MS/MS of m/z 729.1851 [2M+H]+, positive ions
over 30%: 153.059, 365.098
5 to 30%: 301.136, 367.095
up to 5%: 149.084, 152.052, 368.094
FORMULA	C17H17FN2O4S
INSTRUMENT	Bruker timsTOF Pro 2
COLLISION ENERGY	40 eV
CCS	246.8
